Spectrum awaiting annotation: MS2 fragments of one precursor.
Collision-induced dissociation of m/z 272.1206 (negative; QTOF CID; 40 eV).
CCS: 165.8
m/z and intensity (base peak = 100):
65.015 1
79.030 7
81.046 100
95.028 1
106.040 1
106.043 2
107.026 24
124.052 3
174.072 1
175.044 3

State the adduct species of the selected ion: [M-H]-
Write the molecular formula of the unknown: C15H16FN3O
Annotation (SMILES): CC1(c2ccc(F)cc2)CC1NC(=O)Cc1ccn[nH]1
